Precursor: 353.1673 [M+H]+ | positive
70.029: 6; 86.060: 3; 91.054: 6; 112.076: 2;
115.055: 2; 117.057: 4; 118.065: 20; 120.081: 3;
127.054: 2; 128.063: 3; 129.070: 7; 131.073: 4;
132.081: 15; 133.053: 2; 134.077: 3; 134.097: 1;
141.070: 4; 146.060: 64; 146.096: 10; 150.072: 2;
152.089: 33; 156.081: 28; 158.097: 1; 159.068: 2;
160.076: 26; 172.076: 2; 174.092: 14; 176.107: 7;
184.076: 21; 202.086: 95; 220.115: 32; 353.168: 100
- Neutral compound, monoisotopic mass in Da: 352.1598
- Which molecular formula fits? C18H22F2N2O3
- Which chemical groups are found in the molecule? amide; lactam; benzene ring; morpholine
- Structure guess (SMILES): O=C1Cc2cc(CCCC(=O)N3CCOCC3CC(F)F)ccc2N1
- Which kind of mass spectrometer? Bruker timsTOF Pro 2
- Which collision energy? stepped 20/40/60 eV
- CCS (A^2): 180.1
